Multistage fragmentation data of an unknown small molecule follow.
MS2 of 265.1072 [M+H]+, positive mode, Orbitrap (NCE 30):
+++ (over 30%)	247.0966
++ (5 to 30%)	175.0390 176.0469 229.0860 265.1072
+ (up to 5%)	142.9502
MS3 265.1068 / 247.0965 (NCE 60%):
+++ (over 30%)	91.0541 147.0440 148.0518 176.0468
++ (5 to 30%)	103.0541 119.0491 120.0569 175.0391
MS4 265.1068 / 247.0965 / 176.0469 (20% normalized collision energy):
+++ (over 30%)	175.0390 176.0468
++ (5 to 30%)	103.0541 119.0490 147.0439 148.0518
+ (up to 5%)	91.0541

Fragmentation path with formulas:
C14H17O5+, minus H2O gives C14H15O4+, minus C4H7O gives C10H8O3+
1. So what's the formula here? C14H16O5
2. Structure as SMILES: OC(C)(C)C(O)Cc1cc2ccc(=O)oc2cc1O
3. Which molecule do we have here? (+)-Peusedanol
